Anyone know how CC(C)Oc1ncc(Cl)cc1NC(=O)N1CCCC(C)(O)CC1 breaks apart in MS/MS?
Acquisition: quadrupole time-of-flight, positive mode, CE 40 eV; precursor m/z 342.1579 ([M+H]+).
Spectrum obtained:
{83.086, 0.07} "C6H11+"
{88.040, 0.09}
{95.086, 0.17} "C7H11+"
{112.113, 0.40} "C7H14N+"
{138.092, 0.12} "C8H12NO+"
{145.017, 0.08} "C5H6ClN2O+"
{156.103, 0.08} "C8H14NO2+"
{170.996, 1.00} "C6H4ClN2O2+"
Ion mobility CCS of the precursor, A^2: 182.0
